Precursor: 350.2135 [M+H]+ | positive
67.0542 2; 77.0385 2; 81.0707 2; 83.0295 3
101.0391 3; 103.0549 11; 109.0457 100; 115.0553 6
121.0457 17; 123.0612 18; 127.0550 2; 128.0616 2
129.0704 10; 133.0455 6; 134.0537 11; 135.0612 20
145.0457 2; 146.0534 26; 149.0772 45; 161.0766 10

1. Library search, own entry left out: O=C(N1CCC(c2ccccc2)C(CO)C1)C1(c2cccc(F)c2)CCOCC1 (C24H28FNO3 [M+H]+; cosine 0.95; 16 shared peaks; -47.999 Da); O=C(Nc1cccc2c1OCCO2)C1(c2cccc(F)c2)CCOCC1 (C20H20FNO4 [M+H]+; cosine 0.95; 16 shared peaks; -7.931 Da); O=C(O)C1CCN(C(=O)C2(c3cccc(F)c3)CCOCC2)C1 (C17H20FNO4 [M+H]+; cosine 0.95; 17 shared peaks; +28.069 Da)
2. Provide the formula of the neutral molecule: C20H28FNO3
3. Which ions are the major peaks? 161.0766 C11H10F+, 149.0772 C10H10F+, 146.0534 C10H7F+, 135.0612 C9H8F+, 134.0537 C9H7F+, 123.0612 C8H8F+, 121.0457 C8H6F+, 109.0457 C7H6F+
4. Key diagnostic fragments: 109.0457 = fluorobenzyl
5. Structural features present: amide, benzene ring, aryl fluoride
6. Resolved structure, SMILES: CC(C)C1OCCC1CNC(=O)C1(c2cccc(F)c2)CCOCC1
7. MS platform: Bruker timsTOF Pro 2
8. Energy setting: 60 eV
9. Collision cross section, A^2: 175.4
